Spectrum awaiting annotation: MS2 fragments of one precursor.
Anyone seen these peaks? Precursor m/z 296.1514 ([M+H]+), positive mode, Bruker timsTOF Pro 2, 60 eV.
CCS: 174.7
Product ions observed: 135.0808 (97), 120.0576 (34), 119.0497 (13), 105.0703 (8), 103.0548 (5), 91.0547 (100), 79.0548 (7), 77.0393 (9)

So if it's [M+H]+, the molecule itself is 296.1514 - 1.0073 = 295.1441 Da.
20 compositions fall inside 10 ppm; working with C16H17N5O (+2.8 ppm; RDBE 11).
Fragment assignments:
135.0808 C9H11O+, loss of C7H7N5
119.0497 C8H7O+, loss of C8H11N5
105.0703 C8H9+, loss of C8H9N5O
91.0547 C7H7+, loss of C9H11N5O; benzyl/tropylium
77.0393 C6H5+, loss of C10H13N5O; phenyl
Candidate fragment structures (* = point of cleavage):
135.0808 *Cc1ccc(OC)c(C)c1
119.0497 *c1ccc(OC)c(C)c1
105.0703 *Cc1ccc(*)c(C)c1
91.0547 *c1ccc(*)c(C)c1
Pretty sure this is COc1ccc(CNc2ncnc3nc(N)ccc23)cc1C - formula checks out as C16H17N5O.
